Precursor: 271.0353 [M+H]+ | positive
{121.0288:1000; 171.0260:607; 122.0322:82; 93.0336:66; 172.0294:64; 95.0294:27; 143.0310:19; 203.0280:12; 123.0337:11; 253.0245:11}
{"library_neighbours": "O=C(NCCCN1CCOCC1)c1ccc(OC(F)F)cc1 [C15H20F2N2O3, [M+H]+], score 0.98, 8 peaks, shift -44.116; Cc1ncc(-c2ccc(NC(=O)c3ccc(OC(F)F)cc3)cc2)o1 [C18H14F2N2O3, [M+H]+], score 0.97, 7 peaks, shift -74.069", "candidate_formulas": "C7H11ClF4O4 (-0.7 ppm), C9H2F4N6 (+1.2 ppm), C11H8F2N2O2S (+2.1 ppm), C7H15N2O3PS2 (+6.9 ppm); 41 CHNOPSFCl formulas within 10 ppm", "formula": "C11H8F2N2O2S", "fragments": "121.0288 C7H5O2+, 93.0336 C6H5O+", "smiles": "c1csc(NC(=O)c2ccc(OC(F)F)cc2)n1", "instrument": "Bruker timsTOF Pro 2", "collision_energy": "40 eV", "ccs": "155.6"}
